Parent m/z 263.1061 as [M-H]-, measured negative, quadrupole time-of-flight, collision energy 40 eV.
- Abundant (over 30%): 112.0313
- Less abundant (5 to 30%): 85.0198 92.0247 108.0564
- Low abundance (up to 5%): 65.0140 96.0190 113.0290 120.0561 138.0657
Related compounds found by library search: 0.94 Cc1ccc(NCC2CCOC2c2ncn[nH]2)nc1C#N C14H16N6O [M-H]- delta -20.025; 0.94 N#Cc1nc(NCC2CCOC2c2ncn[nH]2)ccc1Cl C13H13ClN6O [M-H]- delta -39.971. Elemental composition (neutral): C11H13FN6O. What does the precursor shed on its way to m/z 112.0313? C7H9N3O. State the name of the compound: 5-fluoro-N-{[(2S,3S)-2-(1H-1,2,4-triazol-5-yl)oxolan-3-yl]methyl}pyrimidin-2-amine. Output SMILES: [nH]1ncnc1C1OCCC1CNc1ncc(F)cn1.
